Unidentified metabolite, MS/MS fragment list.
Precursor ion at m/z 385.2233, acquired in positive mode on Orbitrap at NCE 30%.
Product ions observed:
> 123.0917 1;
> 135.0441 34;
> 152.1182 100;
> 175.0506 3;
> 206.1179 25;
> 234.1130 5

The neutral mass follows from [M+H]+ as 385.2233 - 1.0073 = 384.2160 Da.
28 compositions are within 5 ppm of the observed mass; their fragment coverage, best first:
C21H28N4O3 -0.3 ppm, 100%
C14H28N10OS -2.1 ppm, 100%
C18H29FN4O4 -3.3 ppm, 98%
C16H29ClN8O +1.9 ppm, 97%
C15H29N8O2P +2.4 ppm, 97%
Rather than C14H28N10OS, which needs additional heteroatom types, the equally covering C21H28N4O3 is selected (-0.3 ppm, RDBE 10).
Subformula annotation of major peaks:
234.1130 C13H16NO3+, loss of C8H13N3
206.1179 C12H16NO2+, loss of C9H13N3O
175.0506 C9H7N2O2+, loss of C12H22N2O
152.1182 C8H14N3+, loss of C13H15NO3
135.0441 C8H7O2+, loss of C13H22N4O; methylenedioxybenzyl or methoxybenzoyl
Fragment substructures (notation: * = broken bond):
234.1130 *C(=O)C(NC(=O)c1ccccc1OC)C(C)C
206.1179 *C(NC(=O)c1ccccc1OC)C(C)C
152.1182 *N1CCC(c2nccn2C)C1
135.0441 *C(=O)c1ccccc1OC
The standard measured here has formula C21H28N4O3 and structure COc1ccccc1C(=O)NC(C(=O)N1CCC(c2nccn2C)C1)C(C)C.
